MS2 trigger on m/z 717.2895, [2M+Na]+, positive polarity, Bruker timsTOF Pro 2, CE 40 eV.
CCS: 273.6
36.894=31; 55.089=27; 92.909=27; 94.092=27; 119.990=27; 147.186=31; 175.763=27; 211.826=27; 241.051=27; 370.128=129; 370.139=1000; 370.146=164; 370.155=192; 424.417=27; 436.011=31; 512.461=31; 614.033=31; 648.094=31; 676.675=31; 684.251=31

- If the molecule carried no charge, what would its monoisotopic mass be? 347.1513
- Which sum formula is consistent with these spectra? C17H22ClN5O
- Top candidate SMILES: CNCC1CCN(C(=O)c2nnn(-c3ccccc3Cl)c2C)CC1
